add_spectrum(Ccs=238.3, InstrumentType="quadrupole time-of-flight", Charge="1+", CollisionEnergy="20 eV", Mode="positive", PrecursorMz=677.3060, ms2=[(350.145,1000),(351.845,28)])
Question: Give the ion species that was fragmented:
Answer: [2M+Na]+
Question: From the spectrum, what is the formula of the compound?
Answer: C18H21N3O3
Question: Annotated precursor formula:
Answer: C36H42N6NaO6+
